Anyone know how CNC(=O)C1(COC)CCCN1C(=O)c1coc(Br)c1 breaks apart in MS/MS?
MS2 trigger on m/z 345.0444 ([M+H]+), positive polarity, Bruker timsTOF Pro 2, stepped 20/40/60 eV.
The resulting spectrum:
mz=116.934; y=16; label=C3H2Br+
mz=144.929; y=15; label=C4H2BrO+
mz=163.100; y=10; label=C10H13NO+
mz=172.924; y=100; label=C5H2BrO2+
mz=286.007; y=57; label=C11H13BrNO3+
mz=313.019; y=12; label=C12H14BrN2O3+
CCS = 166.4
